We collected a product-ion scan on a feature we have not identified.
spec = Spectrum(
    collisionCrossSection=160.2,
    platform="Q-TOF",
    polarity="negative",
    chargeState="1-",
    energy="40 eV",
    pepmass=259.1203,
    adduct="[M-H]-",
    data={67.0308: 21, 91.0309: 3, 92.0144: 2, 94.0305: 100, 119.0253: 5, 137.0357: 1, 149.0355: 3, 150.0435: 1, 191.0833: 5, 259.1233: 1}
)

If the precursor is [M-H]-, then M = 259.1203 + 1.0073 = 260.1276 Da.
Even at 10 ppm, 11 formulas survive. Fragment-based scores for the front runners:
C13H16N4O2 +1.0 ppm, 100%
C10H17FN4O3 -3.4 ppm, 92%
C8H17ClN8 +4.3 ppm, 100%
C11H21N2O3P -5.4 ppm, 92%
C13H16N4O2 or C8H17ClN8? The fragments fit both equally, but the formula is C13H16N4O2 (+1.0 ppm, RDBE 8).
Fragment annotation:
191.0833 C10H11N2O2-, loss of C3H4N2
119.0253 C6H3N2O-, loss of C7H12N2O
94.0305 C5H4NO-, loss of C8H11N3O
91.0309 C5H3N2-, loss of C8H12N2O2
67.0308 C3H3N2-, loss of C10H12N2O2
Substructure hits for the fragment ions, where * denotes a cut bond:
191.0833 *CC(C)CNC(=O)c1cccnc1O
119.0253 *NC(=O)c1cccnc1*
94.0305 *c1cccnc1O
91.0309 *C(*)Cn1cccn1
Identification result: 2-hydroxy-N-[2-methyl-3-(1H-pyrazol-1-yl)propyl]pyridine-3-carboxamide (C13H16N4O2) with SMILES CC(CNC(=O)c1cccnc1O)Cn1cccn1.
